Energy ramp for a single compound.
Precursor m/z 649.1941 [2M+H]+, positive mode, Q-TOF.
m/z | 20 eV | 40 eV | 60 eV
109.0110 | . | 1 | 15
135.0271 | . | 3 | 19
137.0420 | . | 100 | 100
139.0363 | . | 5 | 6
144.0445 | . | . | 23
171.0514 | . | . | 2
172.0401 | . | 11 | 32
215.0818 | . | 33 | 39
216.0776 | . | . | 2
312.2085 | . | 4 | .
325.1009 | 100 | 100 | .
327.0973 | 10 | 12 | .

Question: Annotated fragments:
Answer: 215.0818 C12H11N2O2+, 172.0401 C10H6NO2+, 144.0445 C9H6NO+, 137.0420 C8H9S+, 135.0271 C8H7S+, 109.0110 C6H5S+
Question: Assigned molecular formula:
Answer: C18H16N2O2S
Question: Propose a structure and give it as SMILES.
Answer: O=C(NCCSc1ccccc1)c1cc2ccccc2c(=O)[nH]1
